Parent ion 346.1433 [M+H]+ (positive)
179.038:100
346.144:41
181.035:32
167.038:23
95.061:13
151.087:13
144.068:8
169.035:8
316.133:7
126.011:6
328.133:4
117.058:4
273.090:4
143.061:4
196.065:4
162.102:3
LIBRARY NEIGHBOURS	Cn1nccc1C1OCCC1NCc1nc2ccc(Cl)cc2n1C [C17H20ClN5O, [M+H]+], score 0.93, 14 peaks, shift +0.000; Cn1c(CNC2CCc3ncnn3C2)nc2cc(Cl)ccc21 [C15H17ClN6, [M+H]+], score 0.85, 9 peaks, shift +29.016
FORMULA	C17H20ClN5O
PRECURSOR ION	C17H21ClN5O+
SMILES	Cn1nccc1C1OCCC1NCc1nc2cc(Cl)ccc2n1C
NAME	(2S,3S)-N-[(5-chloro-1-methyl-1H-1,3-benzodiazol-2-yl)methyl]-2-(1-methyl-1H-pyrazol-5-yl)oxolan-3-amine
INSTRUMENT	Bruker timsTOF Pro 2
COLLISION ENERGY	20/40/60 eV combined
CCS	176.3
